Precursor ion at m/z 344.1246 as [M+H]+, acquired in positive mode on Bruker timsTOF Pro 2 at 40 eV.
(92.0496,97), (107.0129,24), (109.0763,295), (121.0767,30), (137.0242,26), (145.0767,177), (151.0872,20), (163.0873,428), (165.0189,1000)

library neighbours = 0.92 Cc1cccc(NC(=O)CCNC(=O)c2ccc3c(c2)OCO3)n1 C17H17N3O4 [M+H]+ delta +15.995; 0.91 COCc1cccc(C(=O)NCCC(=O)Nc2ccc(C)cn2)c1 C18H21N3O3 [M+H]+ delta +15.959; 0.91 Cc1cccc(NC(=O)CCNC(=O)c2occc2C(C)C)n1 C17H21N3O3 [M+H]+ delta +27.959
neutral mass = 343.1168
formula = C17H17N3O5
precursor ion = C17H18N3O5+
fragments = 165.0189 C8H5O4+; 163.0873 C9H11N2O+; 145.0767 C9H9N2+; 109.0763 C6H9N2+; 92.0496 C6H6N+
smiles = Cc1cccc(NC(=O)CCNC(=O)c2cc3c(cc2O)OCO3)n1
name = 3-[(6-hydroxy-1,3-dioxaindan-5-yl)formamido]-N-(6-methylpyridin-2-yl)propanamide
